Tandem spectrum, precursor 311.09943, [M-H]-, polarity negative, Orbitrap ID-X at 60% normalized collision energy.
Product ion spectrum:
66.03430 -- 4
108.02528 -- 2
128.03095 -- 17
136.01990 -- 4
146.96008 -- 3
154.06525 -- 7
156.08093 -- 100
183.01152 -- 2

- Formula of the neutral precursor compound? C18H14F2N2O
- Top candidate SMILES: O=C(Nc1cc(F)ccc1F)C(c1ccccc1)n1cccc1
